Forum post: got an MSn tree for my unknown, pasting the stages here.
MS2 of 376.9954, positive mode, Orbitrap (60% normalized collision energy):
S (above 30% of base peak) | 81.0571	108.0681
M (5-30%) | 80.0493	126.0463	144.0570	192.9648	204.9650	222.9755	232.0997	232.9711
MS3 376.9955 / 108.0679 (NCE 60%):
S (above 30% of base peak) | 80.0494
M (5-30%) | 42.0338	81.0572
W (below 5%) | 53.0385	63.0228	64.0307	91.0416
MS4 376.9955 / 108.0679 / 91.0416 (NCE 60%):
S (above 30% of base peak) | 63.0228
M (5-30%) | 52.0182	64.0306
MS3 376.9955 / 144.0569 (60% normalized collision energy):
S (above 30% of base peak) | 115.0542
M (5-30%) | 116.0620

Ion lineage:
C16H14BrN2O2S+, minus C10H6BrO2S gives C6H8N2+, minus H3N gives C6H5N+
1. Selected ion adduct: [M+H]+
2. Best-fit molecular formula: C16H13BrN2O2S
3. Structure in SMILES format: Cc1cccc(NS(=O)(=O)c2ccc(Br)c3ccccc23)n1
